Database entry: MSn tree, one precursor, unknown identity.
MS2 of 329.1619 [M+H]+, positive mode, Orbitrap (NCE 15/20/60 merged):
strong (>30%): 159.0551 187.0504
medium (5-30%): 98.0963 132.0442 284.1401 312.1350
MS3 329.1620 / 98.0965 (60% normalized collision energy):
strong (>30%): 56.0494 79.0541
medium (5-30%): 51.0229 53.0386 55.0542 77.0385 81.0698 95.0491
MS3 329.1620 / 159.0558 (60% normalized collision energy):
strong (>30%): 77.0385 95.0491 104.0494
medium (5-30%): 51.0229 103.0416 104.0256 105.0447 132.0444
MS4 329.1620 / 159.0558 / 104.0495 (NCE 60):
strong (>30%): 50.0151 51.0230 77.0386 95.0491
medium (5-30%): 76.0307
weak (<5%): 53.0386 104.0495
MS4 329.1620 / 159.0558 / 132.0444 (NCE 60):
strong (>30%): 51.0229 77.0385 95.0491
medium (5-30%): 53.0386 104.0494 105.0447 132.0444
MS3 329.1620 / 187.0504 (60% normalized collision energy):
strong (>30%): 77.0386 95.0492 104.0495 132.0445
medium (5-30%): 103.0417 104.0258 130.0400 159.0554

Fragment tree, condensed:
C17H21N4O3+, minus C11H9N3O3 gives C6H12N+
C17H21N4O3+, minus C8H14N2O2 gives C9H7N2O+, minus C2HNO gives C7H6N+
C17H21N4O3+, minus C8H14N2O2 gives C9H7N2O+, minus CHN gives C8H6NO+
C17H21N4O3+, minus C7H14N2O gives C10H7N2O2+
Q: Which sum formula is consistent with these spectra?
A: C17H20N4O3
Q: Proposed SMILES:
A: NC(=O)C1(NC(=O)Cn2ncc3ccccc3c2=O)CCCCC1
Q: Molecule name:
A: 1-[2-(1-oxo-1,2-dihydrophthalazin-2-yl)acetamido]cyclohexane-1-carboxamide
